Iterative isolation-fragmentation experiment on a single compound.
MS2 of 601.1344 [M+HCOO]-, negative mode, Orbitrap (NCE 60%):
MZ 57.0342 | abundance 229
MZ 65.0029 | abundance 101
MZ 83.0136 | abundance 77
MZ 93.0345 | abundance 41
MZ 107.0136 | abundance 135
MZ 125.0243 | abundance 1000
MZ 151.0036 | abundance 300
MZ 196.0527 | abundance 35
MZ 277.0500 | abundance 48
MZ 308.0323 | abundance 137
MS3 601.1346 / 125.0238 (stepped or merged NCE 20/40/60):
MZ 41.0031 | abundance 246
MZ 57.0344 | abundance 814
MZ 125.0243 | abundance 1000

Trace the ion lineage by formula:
C32H25O12-, minus C26H20O9 gives C6H5O3-
Formula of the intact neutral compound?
C31H24O10
Biosynthetic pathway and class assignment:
Shikimates and Phenylpropanoids / Flavonoids
Give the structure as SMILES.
COc1ccc(C2Oc3cc(O)cc(O)c3C(=O)C2C2C(=O)c3c(O)cc(O)cc3OC2c2ccc(O)cc2)cc1
Name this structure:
Sikokianin C
